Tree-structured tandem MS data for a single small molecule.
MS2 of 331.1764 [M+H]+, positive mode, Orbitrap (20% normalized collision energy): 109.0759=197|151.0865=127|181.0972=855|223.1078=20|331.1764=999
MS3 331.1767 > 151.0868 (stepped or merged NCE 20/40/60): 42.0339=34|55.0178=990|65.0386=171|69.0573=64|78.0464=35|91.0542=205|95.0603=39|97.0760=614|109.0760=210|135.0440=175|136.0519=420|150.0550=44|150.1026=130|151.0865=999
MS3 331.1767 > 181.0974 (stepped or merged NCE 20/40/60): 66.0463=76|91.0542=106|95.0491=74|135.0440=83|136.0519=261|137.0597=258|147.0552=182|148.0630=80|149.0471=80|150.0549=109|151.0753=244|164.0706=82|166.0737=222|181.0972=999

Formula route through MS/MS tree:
C17H23N4O3+ -(C9H12N2O2)-> C8H11N2O+
C17H23N4O3+ -(C8H10N2O)-> C9H13N2O2+
MolecularFormula: C17H22N4O3. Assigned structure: COc1cccc(C=NNC(=O)CCc2c(C)n[nH]c2C)c1OC.
